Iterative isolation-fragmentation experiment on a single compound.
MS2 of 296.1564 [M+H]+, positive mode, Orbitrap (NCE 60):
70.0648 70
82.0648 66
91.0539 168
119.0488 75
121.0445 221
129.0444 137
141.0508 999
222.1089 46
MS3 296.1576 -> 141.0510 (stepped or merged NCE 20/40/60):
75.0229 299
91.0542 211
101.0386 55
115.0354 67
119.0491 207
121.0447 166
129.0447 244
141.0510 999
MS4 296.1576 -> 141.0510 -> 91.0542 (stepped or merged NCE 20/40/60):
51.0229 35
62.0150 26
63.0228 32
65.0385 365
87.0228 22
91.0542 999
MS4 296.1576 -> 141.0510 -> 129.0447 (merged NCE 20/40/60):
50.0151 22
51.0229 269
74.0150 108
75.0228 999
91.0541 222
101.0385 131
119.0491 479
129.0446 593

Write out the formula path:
C15H20F2N3O+ -(C7H13N3O)-> C8H7F2+ -(CF2)-> C7H7+
1. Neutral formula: C15H19F2N3O
2. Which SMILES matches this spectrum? N1(C)C(=O)NC2CN(CCc3ccc(F)c(F)c3)CCC21
